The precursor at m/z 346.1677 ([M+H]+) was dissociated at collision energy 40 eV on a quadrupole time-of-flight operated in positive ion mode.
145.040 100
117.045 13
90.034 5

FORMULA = C20H19N5O
GROUPS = amide; aniline nitrogen; nitrile; benzene ring; pyrazole
SMILES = N#Cc1ccccc1N1CCCN(C(=O)c2cccc3cn[nH]c23)CC1
